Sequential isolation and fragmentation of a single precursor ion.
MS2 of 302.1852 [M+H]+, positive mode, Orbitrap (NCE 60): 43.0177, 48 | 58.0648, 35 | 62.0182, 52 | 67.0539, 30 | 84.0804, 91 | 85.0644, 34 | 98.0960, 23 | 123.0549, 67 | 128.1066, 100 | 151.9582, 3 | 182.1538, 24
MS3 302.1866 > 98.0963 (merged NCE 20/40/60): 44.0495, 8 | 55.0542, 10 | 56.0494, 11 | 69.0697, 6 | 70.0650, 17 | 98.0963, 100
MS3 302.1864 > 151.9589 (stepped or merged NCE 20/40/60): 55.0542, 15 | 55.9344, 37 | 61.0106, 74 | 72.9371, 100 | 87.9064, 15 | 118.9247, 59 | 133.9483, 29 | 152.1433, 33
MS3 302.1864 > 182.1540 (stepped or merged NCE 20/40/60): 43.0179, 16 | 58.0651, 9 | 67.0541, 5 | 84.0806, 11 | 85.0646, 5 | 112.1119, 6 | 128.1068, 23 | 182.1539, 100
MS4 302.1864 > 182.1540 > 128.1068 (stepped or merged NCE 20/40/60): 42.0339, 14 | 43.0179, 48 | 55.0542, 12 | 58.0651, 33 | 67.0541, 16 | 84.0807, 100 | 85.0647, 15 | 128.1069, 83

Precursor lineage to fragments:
C17H24N3O2+ -(C11H12N2O2)-> C6H12N+
C17H24N3O2+ -(C6H4N2O)-> C11H20NO+ -(C4H6)-> C7H14NO+
Determine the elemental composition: C17H23N3O2
Please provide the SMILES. C1COC(CN2CCCC(COc3cc(C#N)ccn3)C2)C1
